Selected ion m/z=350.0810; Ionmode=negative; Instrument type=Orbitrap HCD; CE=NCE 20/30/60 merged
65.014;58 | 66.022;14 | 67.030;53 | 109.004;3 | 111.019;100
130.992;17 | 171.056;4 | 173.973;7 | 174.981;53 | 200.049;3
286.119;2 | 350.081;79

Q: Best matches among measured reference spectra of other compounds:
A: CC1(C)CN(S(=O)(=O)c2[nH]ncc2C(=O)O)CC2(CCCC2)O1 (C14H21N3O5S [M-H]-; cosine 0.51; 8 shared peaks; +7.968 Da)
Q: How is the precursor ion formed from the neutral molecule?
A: [M-H]-
Q: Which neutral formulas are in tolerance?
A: C14H19ClFNO6 (-0.6 ppm), C15H17N3O5S (-1.8 ppm), C14H23FNO2PS2 (-2.6 ppm), C11H20ClF2NO7 (-3.9 ppm); 48 CHNOPSFCl formulas within 5 ppm
Q: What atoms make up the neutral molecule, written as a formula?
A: C15H17N3O5S
Q: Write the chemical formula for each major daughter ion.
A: 174.981 C4H3N2O4S-; 130.992 C3H3N2O2S-; 111.019 C4H3N2O2-; 67.030 C3H3N2-; 65.014 C3HN2-
Q: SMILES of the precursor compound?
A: COc1ccccc1CN(C1CC1)S(=O)(=O)c1[nH]ncc1C(=O)O
